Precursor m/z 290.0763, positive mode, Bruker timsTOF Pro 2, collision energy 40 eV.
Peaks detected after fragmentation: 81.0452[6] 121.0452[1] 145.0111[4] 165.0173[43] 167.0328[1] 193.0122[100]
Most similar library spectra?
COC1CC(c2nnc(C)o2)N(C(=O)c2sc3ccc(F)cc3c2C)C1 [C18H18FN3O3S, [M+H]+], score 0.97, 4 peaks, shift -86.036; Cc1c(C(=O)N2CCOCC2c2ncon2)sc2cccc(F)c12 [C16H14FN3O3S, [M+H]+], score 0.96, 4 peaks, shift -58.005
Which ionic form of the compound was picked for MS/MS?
[M+H]+
Formulas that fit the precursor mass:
C14H12FN3OS (+1.8 ppm), C19H9F2N (-4.4 ppm), C14H7N7O (-7.6 ppm); 45 CHNOPSFCl formulas within 10 ppm
Candidate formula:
C14H12FN3OS
Top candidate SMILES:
c1cnc(CNC(=O)c2sc3cccc(F)c3c2C)[nH]1
